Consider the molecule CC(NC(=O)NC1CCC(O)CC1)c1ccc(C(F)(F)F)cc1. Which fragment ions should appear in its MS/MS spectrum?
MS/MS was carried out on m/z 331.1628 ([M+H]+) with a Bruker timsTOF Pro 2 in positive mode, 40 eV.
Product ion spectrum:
77.039	2	C6H5+
79.055	7
81.070	12	C6H9+
98.097	11	C6H12N+
133.046	50
153.052	58
173.058	100	C9H8F3+
CCS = 175.2
